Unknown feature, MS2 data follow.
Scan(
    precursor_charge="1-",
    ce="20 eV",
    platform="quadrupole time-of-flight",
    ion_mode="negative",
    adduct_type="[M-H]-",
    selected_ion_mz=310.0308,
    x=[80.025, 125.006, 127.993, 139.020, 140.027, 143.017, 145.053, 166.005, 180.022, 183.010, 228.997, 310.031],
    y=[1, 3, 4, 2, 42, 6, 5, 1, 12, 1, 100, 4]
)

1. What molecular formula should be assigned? C14H14ClNO3S
2. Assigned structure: Cc1ccc(Cl)cc1NC(=O)CS(=O)c1ccoc1C
